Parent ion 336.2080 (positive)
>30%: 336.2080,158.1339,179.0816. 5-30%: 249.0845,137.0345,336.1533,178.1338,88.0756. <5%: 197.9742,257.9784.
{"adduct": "[M+H]+", "candidate_formulas": "C18H26FN3O2 (-0.5 ppm), C8H24F3N9O2 (+0.6 ppm), C20H30ClNO (-2.6 ppm), C13H29N5O3S (+4.8 ppm); 11 CHNOPSFCl formulas within 5 ppm", "formula": "C18H26FN3O2", "groups": "urea; pyridine; piperidine; pyrrolidine", "smiles": "CC(C)Oc1cnccc1NC(=O)N1C2CCC1CC(CCF)C2", "instrument": "Orbitrap ID-X", "collision_energy": "NCE 20%"}
